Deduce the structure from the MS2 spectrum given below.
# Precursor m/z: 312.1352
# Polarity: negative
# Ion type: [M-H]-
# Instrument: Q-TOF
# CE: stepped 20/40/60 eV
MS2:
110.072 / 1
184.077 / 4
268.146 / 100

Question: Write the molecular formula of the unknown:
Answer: C17H19N3O3
Question: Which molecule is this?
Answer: 2-(1-methyl-1H-pyrazol-5-yl)-2-[(1,2,3,4-tetrahydronaphthalen-2-yl)formamido]acetic acid
Question: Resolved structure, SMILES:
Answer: Cn1nccc1C(NC(=O)C1CCc2ccccc2C1)C(=O)O
